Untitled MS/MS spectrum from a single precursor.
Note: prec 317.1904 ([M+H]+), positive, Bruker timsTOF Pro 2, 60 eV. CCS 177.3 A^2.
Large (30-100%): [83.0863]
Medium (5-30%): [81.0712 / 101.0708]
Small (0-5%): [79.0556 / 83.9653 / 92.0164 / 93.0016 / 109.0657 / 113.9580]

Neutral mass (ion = [M+H]+): 317.1904 - 1.0073 = 316.1831 Da.
formula_candidates=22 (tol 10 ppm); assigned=C15H28N2O3S; error=+3.4 ppm; rdbe=3
Assigned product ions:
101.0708 C4H9N2O+, loss of C11H20O2S
83.0863 C6H11+, loss of C9H18N2O3S
81.0712 C6H9+, loss of C9H20N2O3S
79.0556 C6H7+, loss of C9H22N2O3S
These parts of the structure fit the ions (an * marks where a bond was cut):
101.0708 *CCNC(=O)N(*)C
83.0863 *C1CCCCC1
81.0712 *C1CCCCC1
The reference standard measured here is 3-(2-cyclobutylmethanesulfonylethyl)-1-cyclohexyl-1-methylurea, C15H28N2O3S, CN(C(=O)NCCS(=O)(=O)CC1CCC1)C1CCCCC1.
